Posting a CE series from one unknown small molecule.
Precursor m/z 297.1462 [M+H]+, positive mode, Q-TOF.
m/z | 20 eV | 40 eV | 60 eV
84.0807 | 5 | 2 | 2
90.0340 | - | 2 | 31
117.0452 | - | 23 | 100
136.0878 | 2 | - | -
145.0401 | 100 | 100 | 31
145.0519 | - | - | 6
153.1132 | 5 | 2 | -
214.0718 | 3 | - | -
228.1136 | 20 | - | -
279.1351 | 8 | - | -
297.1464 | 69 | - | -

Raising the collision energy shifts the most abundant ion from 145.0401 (C8H5N2O+) to 117.0452 (C7H5N2+).
Write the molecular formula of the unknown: C15H16N6O
Canonical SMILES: c1(C2CCCCN2C(=O)c2cccc3[nH]cnc23)nc[nH]n1
Name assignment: 4-[2-(1H-1,2,4-triazol-3-yl)piperidine-1-carbonyl]-1H-1,3-benzodiazole
